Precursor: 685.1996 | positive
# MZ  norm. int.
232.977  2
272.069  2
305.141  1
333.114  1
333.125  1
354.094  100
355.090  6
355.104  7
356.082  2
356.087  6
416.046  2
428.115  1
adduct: [2M+Na]+
formula: C15H19F2NO3S
instrument: Bruker timsTOF Pro 2
collision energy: 60 eV
ccs: 255.2
